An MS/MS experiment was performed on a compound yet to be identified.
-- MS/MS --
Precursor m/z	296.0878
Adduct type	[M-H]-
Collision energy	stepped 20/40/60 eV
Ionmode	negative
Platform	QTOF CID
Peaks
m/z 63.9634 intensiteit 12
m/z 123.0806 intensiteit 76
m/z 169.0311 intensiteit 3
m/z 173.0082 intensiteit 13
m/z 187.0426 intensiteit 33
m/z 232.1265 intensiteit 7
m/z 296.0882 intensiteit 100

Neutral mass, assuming [M-H]-: 296.0878 + 1.0073 = 297.0951 Da.
Considering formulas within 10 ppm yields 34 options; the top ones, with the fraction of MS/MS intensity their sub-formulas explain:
C11H10F3N7 +0.3 ppm, 87%
C13H16FN3O2S +1.2 ppm, 100%
C10H17F2N3O3S -2.7 ppm, 100%
C11H21FNO3PS -4.4 ppm, 100%
C8H19N5O3S2 +7.2 ppm, 100%
C8H19N5O3S2 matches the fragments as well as C13H16FN3O2S; still, the formula is C13H16FN3O2S (+1.2 ppm, RDBE 7).
The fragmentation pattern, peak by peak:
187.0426 C6H9N3O2S-, loss of C7H6F
173.0082 C7H6FO2S-, loss of C6H9N3
63.9634 O2S-, loss of C13H15FN3
In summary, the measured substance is CCc1[nH]nc(NS(=O)(=O)Cc2ccc(F)cc2)c1C, of composition C13H16FN3O2S.
